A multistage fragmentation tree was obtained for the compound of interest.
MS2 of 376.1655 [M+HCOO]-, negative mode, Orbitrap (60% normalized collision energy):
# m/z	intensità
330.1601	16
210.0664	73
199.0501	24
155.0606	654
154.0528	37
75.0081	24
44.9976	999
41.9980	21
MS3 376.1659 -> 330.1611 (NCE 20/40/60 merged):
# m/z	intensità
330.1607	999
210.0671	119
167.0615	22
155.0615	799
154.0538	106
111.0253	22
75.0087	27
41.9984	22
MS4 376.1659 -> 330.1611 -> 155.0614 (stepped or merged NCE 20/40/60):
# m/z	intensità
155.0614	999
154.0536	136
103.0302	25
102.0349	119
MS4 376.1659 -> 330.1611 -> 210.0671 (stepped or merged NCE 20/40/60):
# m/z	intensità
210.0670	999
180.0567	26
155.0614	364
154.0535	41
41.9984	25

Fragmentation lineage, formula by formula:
C22H22N3O3- -(CH2O2)-> C21H20N3O- -(C11H13NO)-> C10H7N2-
C22H22N3O3- -(CH2O2)-> C21H20N3O- -(C9H12)-> C12H8N3O-
Formula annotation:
C21H21N3O
What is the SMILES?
CCCc1ccc(C(=O)NCc2cccnc2-c2ccncc2)cc1
What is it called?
N-([2,4'-bipyridin]-3-ylmethyl)-4-propylbenzamide
